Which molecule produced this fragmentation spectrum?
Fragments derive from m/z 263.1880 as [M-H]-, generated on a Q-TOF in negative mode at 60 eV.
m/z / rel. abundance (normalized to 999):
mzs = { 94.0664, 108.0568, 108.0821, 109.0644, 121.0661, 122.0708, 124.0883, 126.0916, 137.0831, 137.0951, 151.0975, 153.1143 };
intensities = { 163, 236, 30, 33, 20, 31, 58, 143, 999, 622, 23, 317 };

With [M-H]- as the ion type, we get M = 263.1880 + 1.0073 = 264.1953.
Formula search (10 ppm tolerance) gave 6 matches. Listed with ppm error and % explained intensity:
C14H24N4O +1.0 ppm, 100%
C12H29N2O2P -5.3 ppm, 66%
C13H29ClN2O -5.9 ppm, 9%
C13H28O5 +6.1 ppm, 38%
C7H21FN10 +6.8 ppm, 52%
For C14H24N4O, m/z 122.0708 corresponds to C6H8N3-; C12H29N2O2P offers no such fragment.
Top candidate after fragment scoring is C14H24N4O at +1.0 ppm with RDBE 5.
Here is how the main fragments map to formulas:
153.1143 C7H13N4-, loss of C7H10O
137.0831 C6H9N4-, loss of C8H14O
126.0916 C7H12NO-, loss of C7H11N3
108.0568 C5H6N3-, loss of C9H17NO
94.0664 C6H8N-, loss of C8H15N3O
Everything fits C(CC1CCC1)C(=O)NCc1n[nH]c(C(C)(C)C)n1, a C14H24N4O molecule.
